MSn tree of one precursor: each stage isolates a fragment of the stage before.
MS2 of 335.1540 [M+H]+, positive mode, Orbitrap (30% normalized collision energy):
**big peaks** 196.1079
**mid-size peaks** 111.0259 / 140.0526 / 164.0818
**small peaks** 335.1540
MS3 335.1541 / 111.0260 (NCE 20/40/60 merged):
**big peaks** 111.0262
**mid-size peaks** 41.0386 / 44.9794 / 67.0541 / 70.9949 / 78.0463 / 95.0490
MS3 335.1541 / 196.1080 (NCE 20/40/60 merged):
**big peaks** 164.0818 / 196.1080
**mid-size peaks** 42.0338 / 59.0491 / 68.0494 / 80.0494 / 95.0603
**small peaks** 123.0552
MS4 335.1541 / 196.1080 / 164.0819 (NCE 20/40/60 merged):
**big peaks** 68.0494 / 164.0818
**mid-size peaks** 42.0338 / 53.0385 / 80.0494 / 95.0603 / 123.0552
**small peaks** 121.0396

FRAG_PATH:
C16H23N4O2S+, minus C10H16N4O2 gives C6H7S+
C16H23N4O2S+, minus C7H9NS gives C9H14N3O2+, minus CH4O gives C8H10N3O+
Question: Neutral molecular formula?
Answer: C16H22N4O2S
Question: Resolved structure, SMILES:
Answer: C(COC)n1nc(C)c(NC(=O)N2CCc3sccc3C2)c1C
